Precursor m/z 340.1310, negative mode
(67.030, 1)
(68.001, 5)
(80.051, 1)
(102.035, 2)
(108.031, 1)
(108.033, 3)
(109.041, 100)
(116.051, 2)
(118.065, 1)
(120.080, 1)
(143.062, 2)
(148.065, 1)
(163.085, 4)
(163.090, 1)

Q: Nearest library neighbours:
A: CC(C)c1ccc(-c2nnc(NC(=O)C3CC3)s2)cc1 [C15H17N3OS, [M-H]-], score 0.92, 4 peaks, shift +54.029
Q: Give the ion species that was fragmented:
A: [M-H]-
Q: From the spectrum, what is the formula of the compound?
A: C18H19N3O4
Q: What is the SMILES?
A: O=C(O)c1cccc(C(=O)N2CCCC(c3noc(C4CC4)n3)C2)c1
Q: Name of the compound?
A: 3-[3-(5-cyclopropyl-1,2,4-oxadiazol-3-yl)piperidine-1-carbonyl]benzoic acid
Q: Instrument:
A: Bruker timsTOF Pro 2
Q: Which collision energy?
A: 60 eV
Q: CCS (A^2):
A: 181.9
